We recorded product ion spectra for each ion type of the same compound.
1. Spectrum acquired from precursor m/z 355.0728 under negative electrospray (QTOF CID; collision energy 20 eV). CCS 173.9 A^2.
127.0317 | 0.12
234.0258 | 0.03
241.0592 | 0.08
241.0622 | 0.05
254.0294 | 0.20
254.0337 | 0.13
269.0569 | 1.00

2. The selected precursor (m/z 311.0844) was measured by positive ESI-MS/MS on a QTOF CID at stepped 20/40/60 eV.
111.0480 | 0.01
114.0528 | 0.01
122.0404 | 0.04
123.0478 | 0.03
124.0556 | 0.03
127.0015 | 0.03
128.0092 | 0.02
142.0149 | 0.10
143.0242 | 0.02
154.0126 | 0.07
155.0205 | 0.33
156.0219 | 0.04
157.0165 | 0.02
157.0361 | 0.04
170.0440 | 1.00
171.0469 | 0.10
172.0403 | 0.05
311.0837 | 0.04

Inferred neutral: 310.0746 from 355.0728 as [M+HCOO]-; 310.0771 from 311.0844 as [M+H]+
Formula: C12H14F4N2OS
Fragments: from the [M+HCOO]- precursor, 269.0569 C12H11F2N2OS-; 254.0337 C11H8F2N2OS-; 241.0592 C11H8F3N2O-; 127.0317 C5H4FN2O-
Smiles: CSc1ccc(NCC(=O)N(C)CC(F)(F)F)cc1F
